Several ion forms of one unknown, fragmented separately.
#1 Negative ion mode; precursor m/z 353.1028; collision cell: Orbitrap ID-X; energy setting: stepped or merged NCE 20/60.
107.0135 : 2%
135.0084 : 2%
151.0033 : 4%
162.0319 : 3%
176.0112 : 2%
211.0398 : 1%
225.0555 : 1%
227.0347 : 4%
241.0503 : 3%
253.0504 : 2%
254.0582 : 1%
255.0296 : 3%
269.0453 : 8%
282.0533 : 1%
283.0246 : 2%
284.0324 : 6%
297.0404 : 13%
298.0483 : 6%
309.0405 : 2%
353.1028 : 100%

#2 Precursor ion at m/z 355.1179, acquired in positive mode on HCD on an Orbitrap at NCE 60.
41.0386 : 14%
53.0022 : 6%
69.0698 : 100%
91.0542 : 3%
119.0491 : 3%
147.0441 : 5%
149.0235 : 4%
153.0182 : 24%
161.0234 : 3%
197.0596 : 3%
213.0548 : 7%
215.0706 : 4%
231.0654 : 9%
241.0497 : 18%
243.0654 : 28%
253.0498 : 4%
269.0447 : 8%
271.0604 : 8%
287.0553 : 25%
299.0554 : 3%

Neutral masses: 354.1101 from 353.1028 as [M-H]-; 354.1106 from 355.1179 as [M+H]+.
formula: C20H18O6
fragments: from the [M+H]+ precursor, 287.0553 C15H11O6+, 243.0654 C14H11O4+, 241.0497 C14H9O4+, 153.0182 C7H5O4+, 69.0698 C5H9+
class: Phenylpropanoids and polyketides > Isoflavonoids
np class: Shikimates and Phenylpropanoids / Isoflavonoids / Isoflavones
smiles: c12c(O)cc(O)cc1occ(-c1cc(O)c(O)c(CC=C(C)C)c1)c2=O
name: Glycyrrhisoflavone
main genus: Glycyrrhiza
